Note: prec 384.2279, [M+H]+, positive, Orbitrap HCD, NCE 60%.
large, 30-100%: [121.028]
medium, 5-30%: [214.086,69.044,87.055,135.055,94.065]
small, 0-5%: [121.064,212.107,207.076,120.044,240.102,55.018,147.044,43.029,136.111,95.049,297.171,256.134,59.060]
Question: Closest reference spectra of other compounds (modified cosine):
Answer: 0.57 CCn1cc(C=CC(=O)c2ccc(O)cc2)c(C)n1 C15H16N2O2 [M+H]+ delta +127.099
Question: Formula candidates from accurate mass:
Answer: C22H29N3O3 (-0.7 ppm), C15H29N9OS (-2.5 ppm), C15H35ClN5O2P (-2.8 ppm); 21 CHNOPSFCl formulas within 5 ppm
Question: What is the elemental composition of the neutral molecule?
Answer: C22H29N3O3
Question: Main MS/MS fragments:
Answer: 207.076 C10H11N2O3+, 135.055 C7H7N2O+, 121.064 C8H9O+, 121.028 C7H5O2+, 94.065 C6H8N+, 87.055 C3H7N2O+, 69.044 C3H5N2+
Question: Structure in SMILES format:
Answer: C(C)(Oc1ccc(C(=O)Nc2c(C(C)C)cccc2C(C)C)cc1)C(=O)NN
